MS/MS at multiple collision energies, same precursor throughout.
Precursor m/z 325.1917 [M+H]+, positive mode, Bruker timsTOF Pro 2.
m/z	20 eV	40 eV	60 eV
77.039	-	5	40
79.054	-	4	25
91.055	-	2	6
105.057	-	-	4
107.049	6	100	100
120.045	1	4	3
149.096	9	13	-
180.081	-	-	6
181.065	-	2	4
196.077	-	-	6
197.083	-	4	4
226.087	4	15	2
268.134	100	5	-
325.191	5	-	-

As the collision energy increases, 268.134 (C17H18NO2+) gives way to 107.049 (C7H7O+) as the dominant ion.
Molecular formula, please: C20H24N2O2. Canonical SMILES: c1cc(C(=O)NC2CC2)ccc1NCc1ccccc1OC(C)C.
